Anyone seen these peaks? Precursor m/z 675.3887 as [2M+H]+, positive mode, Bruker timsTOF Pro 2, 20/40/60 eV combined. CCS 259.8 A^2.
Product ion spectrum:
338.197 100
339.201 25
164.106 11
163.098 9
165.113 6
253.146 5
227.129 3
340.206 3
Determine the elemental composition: C19H23N5O
Main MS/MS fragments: 338.197 C19H24N5O+, 253.146 C15H17N4+, 227.129 C13H15N4+, 165.113 C8H13N4+, 163.098 C8H11N4+
Elucidated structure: O=C(NC1CC1)C(c1ccccc1)N1CCn2c(nnc2C2CC2)C1
